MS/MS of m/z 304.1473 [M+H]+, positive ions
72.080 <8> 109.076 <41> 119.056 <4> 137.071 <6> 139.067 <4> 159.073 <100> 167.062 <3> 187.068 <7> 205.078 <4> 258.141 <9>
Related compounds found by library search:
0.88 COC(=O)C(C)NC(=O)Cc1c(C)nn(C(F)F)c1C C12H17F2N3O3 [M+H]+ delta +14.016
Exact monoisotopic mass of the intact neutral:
303.1394
Formulas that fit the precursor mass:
C13H19F2N3O3 (+1.9 ppm), C14H26NO2PS (-7.1 ppm), C21H18FN (-7.6 ppm); 29 CHNOPSFCl formulas within 10 ppm
State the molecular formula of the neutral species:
C13H19F2N3O3
Fragment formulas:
258.141 C12H18F2N3O+, 187.068 C8H9F2N2O+, 159.073 C7H9F2N2+, 109.076 C6H9N2+, 72.080 C4H10N+
What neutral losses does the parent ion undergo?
CH2O2 (formic acid (or H2O + CO)) to 258.141
Elucidated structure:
CC(C)C(NC(=O)Cc1c(C)nn(C(F)F)c1C)C(=O)O
Name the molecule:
2-{2-[1-(difluoromethyl)-3,5-dimethyl-1H-pyrazol-4-yl]acetamido}-3-methylbutanoic acid
MS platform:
Bruker timsTOF Pro 2
Collision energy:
40 eV
CCS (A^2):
171.1
